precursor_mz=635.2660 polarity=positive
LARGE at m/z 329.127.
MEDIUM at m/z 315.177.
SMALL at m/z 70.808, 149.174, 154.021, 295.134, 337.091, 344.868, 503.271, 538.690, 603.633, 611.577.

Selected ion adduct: [2M+Na]+
Formula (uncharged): C16H19FN2O3
Assign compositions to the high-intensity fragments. 329.127 C16H19FN2NaO3+
Which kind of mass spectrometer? Bruker timsTOF Pro 2
Which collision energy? 60 eV
CCS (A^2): 239.8
